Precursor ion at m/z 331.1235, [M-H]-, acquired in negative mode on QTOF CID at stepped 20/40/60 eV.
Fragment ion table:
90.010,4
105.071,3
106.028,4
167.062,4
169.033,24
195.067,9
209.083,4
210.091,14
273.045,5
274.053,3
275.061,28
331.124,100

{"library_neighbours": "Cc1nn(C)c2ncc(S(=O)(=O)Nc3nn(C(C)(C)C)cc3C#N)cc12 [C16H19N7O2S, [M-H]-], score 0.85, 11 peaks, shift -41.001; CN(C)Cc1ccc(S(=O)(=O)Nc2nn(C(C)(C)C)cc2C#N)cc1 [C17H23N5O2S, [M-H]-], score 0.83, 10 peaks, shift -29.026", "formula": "C16H20N4O2S", "fragments": "275.061 C12H11N4O2S-; 274.053 C12H10N4O2S-; 273.045 C12H9N4O2S-; 169.033 C8H9O2S-; 105.071 C8H9-; 90.010 C4N3-", "neutral_losses": "C4H8 (butene) to 275.061", "groups": "nitrile; sulfonamide; benzene ring; pyrazole", "smiles": "CCc1ccc(S(=O)(=O)Nc2nn(C(C)(C)C)cc2C#N)cc1"}
